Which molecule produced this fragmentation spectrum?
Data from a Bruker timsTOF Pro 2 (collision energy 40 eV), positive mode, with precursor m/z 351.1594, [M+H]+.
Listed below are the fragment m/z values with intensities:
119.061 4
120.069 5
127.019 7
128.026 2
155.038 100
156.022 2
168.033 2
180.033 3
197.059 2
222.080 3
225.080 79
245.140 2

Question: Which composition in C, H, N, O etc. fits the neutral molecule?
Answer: C17H23ClN4O2
Question: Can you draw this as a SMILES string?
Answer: CCCC(=O)Nc1ccc(Cl)c(NCc2noc(C(C)(C)C)n2)c1
